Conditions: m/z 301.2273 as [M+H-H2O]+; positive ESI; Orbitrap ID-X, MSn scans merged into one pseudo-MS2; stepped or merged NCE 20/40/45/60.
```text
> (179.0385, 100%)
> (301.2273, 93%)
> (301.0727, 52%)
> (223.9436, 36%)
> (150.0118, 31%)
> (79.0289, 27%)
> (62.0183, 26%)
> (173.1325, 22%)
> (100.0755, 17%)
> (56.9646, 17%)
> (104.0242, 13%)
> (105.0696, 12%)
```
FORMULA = C19H30N2O2
SMILES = C1CN(CCO)CCN1CC(O)c1ccc(C2CCCC2)cc1
